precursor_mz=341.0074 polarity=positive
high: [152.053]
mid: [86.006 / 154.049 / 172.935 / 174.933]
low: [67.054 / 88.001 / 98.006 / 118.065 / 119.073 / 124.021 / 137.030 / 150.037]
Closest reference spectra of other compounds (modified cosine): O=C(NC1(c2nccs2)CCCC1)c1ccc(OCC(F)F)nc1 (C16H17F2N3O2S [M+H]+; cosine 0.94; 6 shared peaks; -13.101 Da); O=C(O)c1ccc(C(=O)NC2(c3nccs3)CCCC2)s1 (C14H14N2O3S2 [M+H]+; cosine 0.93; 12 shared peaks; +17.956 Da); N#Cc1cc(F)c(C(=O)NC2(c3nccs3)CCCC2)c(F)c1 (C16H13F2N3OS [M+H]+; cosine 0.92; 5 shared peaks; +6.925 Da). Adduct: [M+H]+. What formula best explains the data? C12H13BrN4OS. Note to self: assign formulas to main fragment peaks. 172.935 C4H2BrN2O+; 152.053 C8H10NS+; 124.021 C6H6NS+; 86.006 C3H4NS+. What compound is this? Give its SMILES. C1CCCC1(NC(=O)c1[nH]ncc1Br)c1nccs1. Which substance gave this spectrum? 4-bromo-N-[1-(1,3-thiazol-2-yl)cyclopentyl]-1H-pyrazole-5-carboxamide. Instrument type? Bruker timsTOF Pro 2. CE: 40 eV. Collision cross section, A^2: 166.2.
